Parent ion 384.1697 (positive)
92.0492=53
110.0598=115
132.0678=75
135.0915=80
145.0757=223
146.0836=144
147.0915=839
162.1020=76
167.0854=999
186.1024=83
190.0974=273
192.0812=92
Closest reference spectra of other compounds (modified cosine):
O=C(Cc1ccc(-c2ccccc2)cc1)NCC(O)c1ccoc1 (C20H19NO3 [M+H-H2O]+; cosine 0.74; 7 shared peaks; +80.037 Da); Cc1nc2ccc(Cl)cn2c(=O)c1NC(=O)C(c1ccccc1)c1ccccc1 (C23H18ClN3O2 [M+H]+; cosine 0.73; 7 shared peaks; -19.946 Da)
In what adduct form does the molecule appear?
[M+H]+
Write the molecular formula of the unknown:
C24H21N3O2
Major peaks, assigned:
190.0974 C10H12N3O+, 167.0854 C13H11+, 147.0915 C9H11N2+, 146.0836 C9H10N2+, 145.0757 C9H9N2+
Unsaturation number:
16
Substructure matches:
amide, benzene ring, pyridine, pyrimidine
Please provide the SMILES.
c1cc(-c2ccccc2)ccc1CC(=O)Nc1c(C)nc2cccc(C)n2c1=O
Instrument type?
Orbitrap ID-X
Collision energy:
NCE 60%
